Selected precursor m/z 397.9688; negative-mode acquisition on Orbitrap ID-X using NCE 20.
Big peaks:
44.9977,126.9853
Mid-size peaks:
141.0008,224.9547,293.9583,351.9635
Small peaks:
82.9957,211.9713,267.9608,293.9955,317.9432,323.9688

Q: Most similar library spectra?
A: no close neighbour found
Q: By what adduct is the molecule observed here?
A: [M+HCOO]-
Q: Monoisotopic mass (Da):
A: 352.9721
Q: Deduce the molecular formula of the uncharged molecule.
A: C14H12BrNO3S
Q: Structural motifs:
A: ester, amide, benzene ring, thiophene, aryl bromide
Q: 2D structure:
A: O=C(COC(=O)c1ccsc1)NCc1ccc(Br)cc1
